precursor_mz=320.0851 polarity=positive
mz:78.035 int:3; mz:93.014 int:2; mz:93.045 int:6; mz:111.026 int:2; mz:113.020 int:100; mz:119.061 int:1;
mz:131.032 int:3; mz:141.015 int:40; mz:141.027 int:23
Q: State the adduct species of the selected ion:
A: [M+H]+
Q: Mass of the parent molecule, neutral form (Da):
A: 319.0768
Q: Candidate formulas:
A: C15H11F2N3O3 (+3.1 ppm), C7H16ClF2N7OS (-4.8 ppm), C10H12ClF2N7O (+5.7 ppm); 67 CHNOPSFCl formulas within 10 ppm
Q: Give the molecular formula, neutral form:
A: C15H11F2N3O3
Q: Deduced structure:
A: O=C(OCCn1nc2ccccn2c1=O)c1ccc(F)c(F)c1
Q: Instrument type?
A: Bruker timsTOF Pro 2
Q: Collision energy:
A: 60 eV
Q: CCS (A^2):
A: 169.5
